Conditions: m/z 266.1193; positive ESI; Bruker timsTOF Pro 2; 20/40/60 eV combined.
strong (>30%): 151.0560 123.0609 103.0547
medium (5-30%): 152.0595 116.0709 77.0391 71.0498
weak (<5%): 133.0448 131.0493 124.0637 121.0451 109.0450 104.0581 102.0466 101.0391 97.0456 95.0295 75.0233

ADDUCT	[M+H]+
NEUTRAL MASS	265.1114
PRECURSOR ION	C14H17FNO3+
FRAGMENTS	151.0560 C9H8FO+; 123.0609 C8H8F+; 116.0709 C5H10NO2+; 103.0547 C8H7+; 77.0391 C6H5+
DIAGNOSTIC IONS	77.0391 = phenyl
FORMULA	C14H16FNO3
RDBE	7
GROUPS	amide; benzene ring; aryl fluoride
SMILES	O=C(NC1CCOc2c(F)cccc21)C1CCCO1
